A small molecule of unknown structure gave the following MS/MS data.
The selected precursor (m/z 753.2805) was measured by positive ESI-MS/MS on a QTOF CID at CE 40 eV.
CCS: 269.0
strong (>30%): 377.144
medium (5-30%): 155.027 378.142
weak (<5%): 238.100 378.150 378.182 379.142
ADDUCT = [2M+H]+
NEUTRAL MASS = 376.1369
PRECURSOR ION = C36H43F2N8O4S2+
FRAGMENTS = 155.027 C6H7N2OS+
FORMULA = C18H21FN4O2S
RDBE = 10
GROUPS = amide; benzene ring; piperidine; thiazole; aryl fluoride
SMILES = CCNc1nc(C(=O)N2CCC(NC(=O)c3ccccc3F)CC2)cs1
NAME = N-{1-[2-(ethylamino)-1,3-thiazole-4-carbonyl]piperidin-4-yl}-2-fluorobenzamide
